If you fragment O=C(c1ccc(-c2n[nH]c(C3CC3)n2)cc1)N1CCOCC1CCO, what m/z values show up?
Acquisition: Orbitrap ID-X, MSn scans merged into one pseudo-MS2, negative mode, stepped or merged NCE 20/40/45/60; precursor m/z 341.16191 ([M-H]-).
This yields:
(57.03432 3)|(116.05064 5)|(183.07989 12)|(184.08786 84)
(186.06675 3)|(197.09570 11)|(209.08308 5)|(212.08274 3)
(223.09867 5)|(228.07772 15)|(253.10932 16)|(265.10920 8)
(271.11993 7)|(281.14073 2)|(311.15134 6)|(341.16169 100)
